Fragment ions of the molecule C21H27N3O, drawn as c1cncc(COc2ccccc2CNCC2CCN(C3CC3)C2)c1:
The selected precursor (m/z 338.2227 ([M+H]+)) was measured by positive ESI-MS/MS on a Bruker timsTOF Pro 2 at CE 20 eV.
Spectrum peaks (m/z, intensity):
Minor, below 5%: [92.050 [C6H6N+]	139.123 [C8H15N2+]	279.150 [C18H19N2O+]]
Moderate, 5-30%: [124.113 [C8H14N+]	267.149 [C17H19N2O+]]
Major, above 30% of base peak: [112.112 [C7H14N+]	198.092 [C13H12NO+]	227.118 [C14H15N2O+]	338.223 [C21H28N3O+]]
